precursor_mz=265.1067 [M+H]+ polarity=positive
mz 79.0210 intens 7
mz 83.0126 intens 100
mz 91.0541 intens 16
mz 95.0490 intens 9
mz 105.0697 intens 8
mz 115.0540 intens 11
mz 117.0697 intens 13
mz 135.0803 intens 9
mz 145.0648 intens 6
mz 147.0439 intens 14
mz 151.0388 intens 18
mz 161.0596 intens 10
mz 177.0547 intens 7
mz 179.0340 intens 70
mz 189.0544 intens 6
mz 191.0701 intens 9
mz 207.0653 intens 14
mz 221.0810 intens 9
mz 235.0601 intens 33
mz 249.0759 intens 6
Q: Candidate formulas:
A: C14H16O5 (-1.3 ppm), C9H17ClN4O3 (+1.9 ppm), C9H16F4O4 (+3.6 ppm), C7H16N6O3S (-3.9 ppm), C15H20S2 (-4.6 ppm); 11 CHNOPSFCl formulas within 5 ppm
Q: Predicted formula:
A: C14H16O5
Q: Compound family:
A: Phenylpropanoids and polyketides > Coumarins and derivatives
Q: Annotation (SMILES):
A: COc1cc(C)c2c(OC)c(C)c(=O)oc2c1OC
Q: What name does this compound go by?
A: 4,7,8-trimethoxy-3,5-dimethylchromen-2-one
Q: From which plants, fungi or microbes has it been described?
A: Leucas inflata, Juniperus sabina
Q: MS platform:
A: Orbitrap ID-X
Q: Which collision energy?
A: NCE 60
